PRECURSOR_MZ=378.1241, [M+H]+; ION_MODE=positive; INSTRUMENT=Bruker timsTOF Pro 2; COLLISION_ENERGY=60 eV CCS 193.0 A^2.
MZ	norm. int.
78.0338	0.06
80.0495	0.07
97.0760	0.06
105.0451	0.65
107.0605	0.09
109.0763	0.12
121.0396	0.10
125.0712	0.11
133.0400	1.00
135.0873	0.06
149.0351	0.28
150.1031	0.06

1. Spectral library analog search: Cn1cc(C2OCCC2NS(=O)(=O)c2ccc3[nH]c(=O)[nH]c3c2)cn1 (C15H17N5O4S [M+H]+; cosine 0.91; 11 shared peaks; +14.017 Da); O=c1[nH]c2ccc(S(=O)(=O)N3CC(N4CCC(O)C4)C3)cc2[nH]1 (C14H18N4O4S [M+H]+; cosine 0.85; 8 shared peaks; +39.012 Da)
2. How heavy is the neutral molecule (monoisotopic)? 377.1158
3. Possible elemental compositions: C16H17ClFN7O (+0.3 ppm), C16H19N5O4S (+2.8 ppm), C11H25FN3O6PS (-4.6 ppm), C14H29Cl2NO4S (-6.9 ppm); 120 CHNOPSFCl formulas within 10 ppm
4. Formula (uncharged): C16H19N5O4S
5. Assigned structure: CCn1cc(C2OCCC2NS(=O)(=O)c2ccc3[nH]c(=O)[nH]c3c2)cn1
6. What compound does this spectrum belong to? N-[(2R,3S)-2-(1-ethyl-1H-pyrazol-4-yl)oxolan-3-yl]-2-oxo-2,3-dihydro-1H-1,3-benzodiazole-5-sulfonamide
